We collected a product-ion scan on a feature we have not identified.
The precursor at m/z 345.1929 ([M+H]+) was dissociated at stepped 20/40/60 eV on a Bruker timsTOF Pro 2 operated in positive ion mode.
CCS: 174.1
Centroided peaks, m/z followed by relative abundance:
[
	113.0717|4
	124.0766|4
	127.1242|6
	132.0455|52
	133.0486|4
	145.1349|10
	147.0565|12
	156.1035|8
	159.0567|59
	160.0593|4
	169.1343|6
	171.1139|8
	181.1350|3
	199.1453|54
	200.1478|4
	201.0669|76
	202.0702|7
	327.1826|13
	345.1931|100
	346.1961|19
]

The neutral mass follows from [M+H]+ as 345.1929 - 1.0073 = 344.1856 Da.
Even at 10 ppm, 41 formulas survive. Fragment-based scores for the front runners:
C11H24N10OS +0.3 ppm, 70%
C18H24N4O3 +2.3 ppm, 90%
C12H25N8O2P +5.3 ppm, 75%
C13H22F2N8O -8.3 ppm, 67%
Highest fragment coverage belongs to C18H24N4O3, which deviates by +2.3 ppm and has RDBE 9.
Sub-formulas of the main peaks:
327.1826 C18H23N4O2+, loss of water (H2O)
201.0669 C11H9N2O2+, loss of C7H16N2O
199.1453 C10H19N2O2+, loss of C8H6N2O
171.1139 C8H15N2O2+, loss of C10H10N2O
169.1343 C9H17N2O+, loss of C9H8N2O2
159.0567 C9H7N2O+, loss of C9H18N2O2
156.1035 C8H14NO2+, loss of C10H11N3O
147.0565 C8H7N2O+, loss of C10H18N2O2
145.1349 C7H17N2O+, loss of C11H8N2O2
Substructures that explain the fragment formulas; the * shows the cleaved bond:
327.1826 *C(C)CN1CCN(C(=O)CCn2ncc(=O)c3ccccc32)CC1
201.0669 *C(=O)CCn1ncc(=O)c2ccccc21
199.1453 *CCC(=O)N1CCN(CC(C)O)CC1
171.1139 *C(=O)N1CCN(CC(C)O)CC1
This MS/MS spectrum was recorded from CC(O)CN1CCN(C(=O)CCn2ncc(=O)c3ccccc32)CC1, which has the formula C18H24N4O3.
